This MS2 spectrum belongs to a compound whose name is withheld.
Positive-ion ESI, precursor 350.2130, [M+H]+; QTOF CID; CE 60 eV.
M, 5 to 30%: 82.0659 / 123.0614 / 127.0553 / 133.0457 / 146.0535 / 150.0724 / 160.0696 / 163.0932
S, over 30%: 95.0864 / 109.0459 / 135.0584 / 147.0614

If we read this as [M+H]+, the neutral should be 350.2130 - 1.0073 = 349.2057 Da.
Formula: C20H28FNO3, +1.1 ppm, RDBE 7 (one of 23 candidates at 10 ppm).
Interpreting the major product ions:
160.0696 C11H9F+, loss of C9H20NO3
150.0724 C9H9FN+, loss of C11H20O3
147.0614 C10H8F+, loss of C10H21NO3
146.0535 C10H7F+, loss of C10H22NO3
133.0457 C9H6F+, loss of C11H23NO3
123.0614 C8H8F+, loss of C12H21NO3
109.0459 C7H6F+, loss of C13H23NO3; fluorobenzyl
95.0864 C7H11+, loss of C13H18FNO3
82.0659 C5H8N+, loss of C15H21FO3
Assign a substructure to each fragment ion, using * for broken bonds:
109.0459 *Cc1cccc(F)c1
It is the C20H28FNO3 compound drawn as CCC1OCCCC1C(=O)N1CCC(O)(Cc2cccc(F)c2)CC1.
Stereochemistry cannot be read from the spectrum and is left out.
